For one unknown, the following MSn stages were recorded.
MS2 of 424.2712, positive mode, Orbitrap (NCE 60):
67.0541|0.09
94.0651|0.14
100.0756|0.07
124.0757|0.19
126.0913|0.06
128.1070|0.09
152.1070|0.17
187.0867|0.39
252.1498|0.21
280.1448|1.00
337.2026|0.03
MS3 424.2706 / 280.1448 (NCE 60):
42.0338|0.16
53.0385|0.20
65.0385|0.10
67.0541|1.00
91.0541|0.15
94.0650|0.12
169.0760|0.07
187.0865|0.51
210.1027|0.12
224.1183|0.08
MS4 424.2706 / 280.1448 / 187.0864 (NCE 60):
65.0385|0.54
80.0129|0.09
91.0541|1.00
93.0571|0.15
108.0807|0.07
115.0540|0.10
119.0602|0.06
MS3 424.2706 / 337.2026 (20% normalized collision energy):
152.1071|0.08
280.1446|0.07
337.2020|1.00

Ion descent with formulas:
C24H34N5O2+, minus C7H16N2O gives C17H18N3O+
C24H34N5O2+, minus C4H9NO gives C20H25N4O+
1. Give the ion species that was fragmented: [M+H]+
2. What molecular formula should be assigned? C24H33N5O2
3. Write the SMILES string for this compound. Cc1ccc(-c2ccc(N3CCCC(C(=O)NCCCN4CCOCC4)C3)nn2)cc1
4. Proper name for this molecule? 1-[6-(4-METHYLPHENYL)PYRIDAZIN-3-YL]-N-[3-(MORPHOLIN-4-YL)PROPYL]PIPERIDINE-3-CARBOXAMIDE
